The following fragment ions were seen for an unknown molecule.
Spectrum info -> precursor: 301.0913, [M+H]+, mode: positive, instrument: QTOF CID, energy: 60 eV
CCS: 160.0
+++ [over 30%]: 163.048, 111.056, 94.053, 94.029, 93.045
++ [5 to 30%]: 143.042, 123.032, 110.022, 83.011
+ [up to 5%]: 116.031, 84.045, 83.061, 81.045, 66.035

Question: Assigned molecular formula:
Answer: C12H11F3N4O2
Question: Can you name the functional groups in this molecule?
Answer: amide; pyridine; pyrazole; trifluoromethyl
Question: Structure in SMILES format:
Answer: O=C(Cc1ccn(CC(F)(F)F)n1)Nc1ncccc1O
